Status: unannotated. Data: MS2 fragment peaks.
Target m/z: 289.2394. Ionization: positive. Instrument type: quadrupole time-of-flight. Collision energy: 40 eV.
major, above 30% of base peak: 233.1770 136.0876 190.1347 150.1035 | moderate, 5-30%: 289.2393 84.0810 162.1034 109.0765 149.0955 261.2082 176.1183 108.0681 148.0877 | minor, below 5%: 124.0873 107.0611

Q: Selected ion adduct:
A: [M+H]+
Q: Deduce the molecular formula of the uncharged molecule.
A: C17H28N4
Q: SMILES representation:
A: c1c(C)nc(C)nc1N1CCC(NC2CCC2(C)C)CC1
Q: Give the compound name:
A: N-(2,2-dimethylcyclobutyl)-1-(2,6-dimethylpyrimidin-4-yl)piperidin-4-amine
